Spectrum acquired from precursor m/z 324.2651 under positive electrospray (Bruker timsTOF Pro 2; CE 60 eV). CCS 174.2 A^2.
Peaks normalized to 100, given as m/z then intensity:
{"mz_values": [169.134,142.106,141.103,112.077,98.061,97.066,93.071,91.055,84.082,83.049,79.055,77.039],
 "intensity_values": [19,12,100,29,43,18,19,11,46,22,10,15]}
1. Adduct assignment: [M+H]+
2. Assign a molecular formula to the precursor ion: C18H34N3O2+
3. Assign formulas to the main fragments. 169.134 C9H17N2O+, 141.103 C7H13N2O+, 112.077 C6H10NO+, 98.061 C5H8NO+, 97.066 C6H9O+, 93.071 C7H9+, 84.082 C5H10N+, 83.049 C5H7O+
4. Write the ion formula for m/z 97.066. C6H9O+
5. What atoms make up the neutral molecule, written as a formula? C18H33N3O2
6. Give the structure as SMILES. CC1(C)C(NCCCN2CCCC(C(N)=O)C2)C2CCCOC21
